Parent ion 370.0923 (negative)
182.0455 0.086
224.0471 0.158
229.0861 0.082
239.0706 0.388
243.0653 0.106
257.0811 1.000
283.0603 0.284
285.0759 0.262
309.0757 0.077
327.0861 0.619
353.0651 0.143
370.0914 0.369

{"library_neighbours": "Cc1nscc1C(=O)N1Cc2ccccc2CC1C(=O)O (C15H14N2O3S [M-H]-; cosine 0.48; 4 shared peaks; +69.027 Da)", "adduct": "[M-H]-", "formula": "C19H17NO7", "precursor_ion": "C19H16NO7-", "smiles": "NC(=O)C1=C(O)C2(O)C(=O)C3=C(O)c4c(O)cccc4CC3CC2CC1=O", "name": "Incyclinide", "instrument": "Orbitrap ID-X", "collision_energy": "NCE 20/30/60 merged"}
